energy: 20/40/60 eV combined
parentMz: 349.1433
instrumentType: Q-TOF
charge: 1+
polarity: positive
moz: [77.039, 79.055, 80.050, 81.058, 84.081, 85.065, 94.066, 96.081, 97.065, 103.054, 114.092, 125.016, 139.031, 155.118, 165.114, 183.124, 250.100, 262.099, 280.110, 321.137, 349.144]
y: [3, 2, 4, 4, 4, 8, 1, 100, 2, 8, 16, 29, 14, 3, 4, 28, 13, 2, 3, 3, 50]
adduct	[M+H]+
formula	C17H21ClN4O2
smiles	n1ccn(CC2(O)CCCN(C(=O)CCc3ccc(Cl)cc3)C2)n1
